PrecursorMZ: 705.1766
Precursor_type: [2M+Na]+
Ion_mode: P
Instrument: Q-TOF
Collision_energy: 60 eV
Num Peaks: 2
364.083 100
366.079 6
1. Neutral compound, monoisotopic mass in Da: 341.0931
2. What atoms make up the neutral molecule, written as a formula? C18H16ClN3O2
